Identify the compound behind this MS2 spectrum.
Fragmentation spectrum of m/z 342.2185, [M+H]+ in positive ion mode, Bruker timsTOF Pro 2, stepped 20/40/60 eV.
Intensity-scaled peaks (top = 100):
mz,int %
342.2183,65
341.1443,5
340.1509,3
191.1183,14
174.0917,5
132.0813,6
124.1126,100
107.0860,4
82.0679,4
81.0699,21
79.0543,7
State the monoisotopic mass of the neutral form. 341.2103. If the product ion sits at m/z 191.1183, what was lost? C9H13NO. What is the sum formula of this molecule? C20H27N3O2. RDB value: 9. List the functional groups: amide; secondary amine; benzene ring; pyrrolidine. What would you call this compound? N-[2-(octahydro-1H-indole-2-carbonyl)-1,2,3,4-tetrahydroisoquinolin-5-yl]acetamide. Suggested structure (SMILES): CC(=O)Nc1cccc2c1CCN(C(=O)C1CC3CCCCC3N1)C2.
